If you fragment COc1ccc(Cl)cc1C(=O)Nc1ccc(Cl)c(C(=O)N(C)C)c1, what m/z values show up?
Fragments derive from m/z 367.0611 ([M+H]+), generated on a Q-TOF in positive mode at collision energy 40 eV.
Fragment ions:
169.0054 100
322.0038 18
110.9998 6
278.9847 6
125.9869 4
306.9795 4
154.9896 4
153.9817 3
72.0446 2
294.0085 2
77.0389 2
197.0483 2
198.0556 2
Ion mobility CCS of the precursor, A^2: 188.2
